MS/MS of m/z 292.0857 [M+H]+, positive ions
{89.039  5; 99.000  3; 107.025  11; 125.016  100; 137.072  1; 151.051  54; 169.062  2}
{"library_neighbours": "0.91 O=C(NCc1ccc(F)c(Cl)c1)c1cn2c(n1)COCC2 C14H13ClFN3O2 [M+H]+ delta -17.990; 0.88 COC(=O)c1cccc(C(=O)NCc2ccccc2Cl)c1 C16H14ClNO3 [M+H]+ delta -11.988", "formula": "C14H14ClN3O2", "fragments": "125.016 C7H6Cl+; 89.039 C7H5+", "smiles": "O=C(NCc1ccc(Cl)cc1)c1cn2c(n1)COCC2", "instrument": "Bruker timsTOF Pro 2", "collision_energy": "40 eV", "ccs": "174.3"}
